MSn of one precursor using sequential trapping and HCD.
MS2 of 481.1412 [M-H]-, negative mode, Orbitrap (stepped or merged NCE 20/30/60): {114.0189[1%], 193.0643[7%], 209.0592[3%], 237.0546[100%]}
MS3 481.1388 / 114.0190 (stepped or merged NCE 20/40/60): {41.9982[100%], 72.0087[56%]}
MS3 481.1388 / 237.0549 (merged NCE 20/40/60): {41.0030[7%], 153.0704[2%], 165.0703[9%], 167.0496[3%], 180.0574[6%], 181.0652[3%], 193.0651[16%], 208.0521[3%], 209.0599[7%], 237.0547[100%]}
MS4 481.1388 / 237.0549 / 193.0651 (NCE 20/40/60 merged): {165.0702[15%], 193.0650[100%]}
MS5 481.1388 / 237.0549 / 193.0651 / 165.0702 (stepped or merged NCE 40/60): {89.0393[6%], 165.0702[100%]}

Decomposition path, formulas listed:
C28H21N2O6-, minus C24H17NO3 gives C4H4NO3-
C28H21N2O6-, minus C13H12N2O3 gives C15H9O3-, minus CO2 gives C14H9O-, minus CO gives C13H9-
Formula: C28H22N2O6
Class: Neoflavonoids / Neoflavones
Smiles: O=C(COc1ccc2c(-c3ccccc3)cc(=O)oc2c1)NC(Cc1c[nH]c2ccccc12)C(=O)O
